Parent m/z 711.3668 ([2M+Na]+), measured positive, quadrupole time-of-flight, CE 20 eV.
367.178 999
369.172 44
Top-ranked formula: C15H28N4O3S. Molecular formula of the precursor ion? C30H56N8NaO6S2+.
